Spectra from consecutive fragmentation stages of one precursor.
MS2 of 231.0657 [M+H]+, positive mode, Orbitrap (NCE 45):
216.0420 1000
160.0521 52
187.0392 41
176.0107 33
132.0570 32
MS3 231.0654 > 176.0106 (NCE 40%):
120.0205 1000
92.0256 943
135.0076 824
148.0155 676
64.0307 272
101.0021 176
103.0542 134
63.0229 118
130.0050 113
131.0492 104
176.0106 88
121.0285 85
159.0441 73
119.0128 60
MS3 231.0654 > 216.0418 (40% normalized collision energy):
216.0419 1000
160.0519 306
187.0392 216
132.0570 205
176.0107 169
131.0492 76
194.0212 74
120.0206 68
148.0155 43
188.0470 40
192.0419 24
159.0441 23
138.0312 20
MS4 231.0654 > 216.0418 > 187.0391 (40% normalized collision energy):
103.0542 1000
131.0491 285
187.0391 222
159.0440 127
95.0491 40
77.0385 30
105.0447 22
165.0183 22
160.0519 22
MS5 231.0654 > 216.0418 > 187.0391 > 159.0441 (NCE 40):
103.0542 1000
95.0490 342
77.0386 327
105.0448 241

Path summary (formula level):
C13H11O4+ -(CH3)-> C12H8O4+ -(CHO)-> C11H7O3+ -(CO)-> C10H7O2+
Which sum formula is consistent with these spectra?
C13H10O4
Proposed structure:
COc1c2ccoc2cc2oc(C)cc(=O)c12
Substance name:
Visnagin
Family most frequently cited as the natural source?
Apiaceae
